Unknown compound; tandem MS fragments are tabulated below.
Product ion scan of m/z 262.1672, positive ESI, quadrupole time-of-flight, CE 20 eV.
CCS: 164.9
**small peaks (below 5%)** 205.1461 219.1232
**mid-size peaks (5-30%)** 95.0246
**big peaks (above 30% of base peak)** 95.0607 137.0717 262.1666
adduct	[M+H]+
formula	C13H19N5O
groups	amide, imidazole, pyrazole
smiles	CC(C)n1cc(C(=O)N(C)Cc2nccn2C)cn1
